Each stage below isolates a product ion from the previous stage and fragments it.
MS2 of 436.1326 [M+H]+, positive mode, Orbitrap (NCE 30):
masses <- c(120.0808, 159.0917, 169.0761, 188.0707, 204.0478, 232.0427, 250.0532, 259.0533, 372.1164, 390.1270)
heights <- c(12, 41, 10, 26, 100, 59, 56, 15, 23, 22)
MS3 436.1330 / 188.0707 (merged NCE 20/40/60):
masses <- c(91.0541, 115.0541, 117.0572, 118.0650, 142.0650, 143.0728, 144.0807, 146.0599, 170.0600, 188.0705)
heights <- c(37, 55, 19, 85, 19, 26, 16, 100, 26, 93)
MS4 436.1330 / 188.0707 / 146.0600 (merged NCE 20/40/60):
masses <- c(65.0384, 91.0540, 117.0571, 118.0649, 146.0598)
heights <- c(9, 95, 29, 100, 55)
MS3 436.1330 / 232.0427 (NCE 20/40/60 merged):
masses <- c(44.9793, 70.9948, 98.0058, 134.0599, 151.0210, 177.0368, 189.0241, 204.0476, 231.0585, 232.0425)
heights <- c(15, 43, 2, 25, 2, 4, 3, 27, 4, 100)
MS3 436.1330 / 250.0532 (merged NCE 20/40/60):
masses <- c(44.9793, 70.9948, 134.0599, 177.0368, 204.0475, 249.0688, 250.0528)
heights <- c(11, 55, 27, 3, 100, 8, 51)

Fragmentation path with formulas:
C23H22N3O4S+, minus C12H12N2O2S gives C11H10NO2+, minus C2H2O gives C9H8NO+
C23H22N3O4S+, minus C11H12N2O2 gives C12H10NO2S+
- What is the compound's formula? C23H21N3O4S
- What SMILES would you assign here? COc1ccc(-c2nc(CC(=O)NC(Cc3c[nH]c4ccccc34)C(=O)O)cs2)cc1
